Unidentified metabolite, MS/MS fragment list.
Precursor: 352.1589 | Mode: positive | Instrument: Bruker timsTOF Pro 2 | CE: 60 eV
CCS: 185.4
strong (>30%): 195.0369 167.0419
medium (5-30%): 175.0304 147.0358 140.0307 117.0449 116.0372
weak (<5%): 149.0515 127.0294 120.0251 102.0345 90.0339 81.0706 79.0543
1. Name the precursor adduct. [M+H]+
2. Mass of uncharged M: 351.1507
3. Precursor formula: C16H20F2N5O2+
4. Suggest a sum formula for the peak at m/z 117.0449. C7H5N2+
5. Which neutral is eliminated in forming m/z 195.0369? C7H15N3O
6. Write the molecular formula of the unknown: C16H19F2N5O2
7. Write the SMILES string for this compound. NC(=O)N1CCCC(CNC(=O)c2ccc3[nH]c(C(F)F)nc3c2)C1
